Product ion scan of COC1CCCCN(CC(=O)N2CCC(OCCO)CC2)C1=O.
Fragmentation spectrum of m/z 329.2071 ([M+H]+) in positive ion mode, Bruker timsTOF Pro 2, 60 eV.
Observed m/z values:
       MZ Rel. Int.
===================
 128.1075       484
  98.0967       999
  96.0809       772
  84.0806       193
  81.0575       119
  80.0500        82
  77.0384        71
  70.0655        72
Collision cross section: 178.4
